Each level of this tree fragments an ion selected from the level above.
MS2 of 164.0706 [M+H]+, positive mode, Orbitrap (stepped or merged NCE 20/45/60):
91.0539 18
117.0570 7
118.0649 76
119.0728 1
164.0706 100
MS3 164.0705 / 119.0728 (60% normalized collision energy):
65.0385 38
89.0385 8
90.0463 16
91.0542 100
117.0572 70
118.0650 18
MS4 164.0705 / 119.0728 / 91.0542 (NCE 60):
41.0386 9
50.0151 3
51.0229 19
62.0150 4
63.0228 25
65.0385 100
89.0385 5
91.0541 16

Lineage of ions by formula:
C9H10NO2+, minus CHO2 gives C8H9N+, minus CH2N gives C7H7+
1. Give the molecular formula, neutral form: C9H9NO2
2. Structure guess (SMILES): O=C(O)C1Cc2ccncc2C1
